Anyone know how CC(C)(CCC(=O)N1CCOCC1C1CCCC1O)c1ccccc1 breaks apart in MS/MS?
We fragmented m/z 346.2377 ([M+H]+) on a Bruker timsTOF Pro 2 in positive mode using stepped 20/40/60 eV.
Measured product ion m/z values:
77.039 (11) [C6H5+], 86.061 (20) [C4H8NO+], 91.055 (5) [C7H7+], 105.034 (48), 142.078 (4) [C11H10+], 154.123 (57) [C9H16NO+], 157.102 (8) [C12H13+], 172.134 (21) [C9H18NO2+], 175.113 (16) [C12H15O+], 218.155 (6) [C14H20NO+], 328.228 (100) [C21H30NO2+], 346.239 (42) [C21H32NO3+]
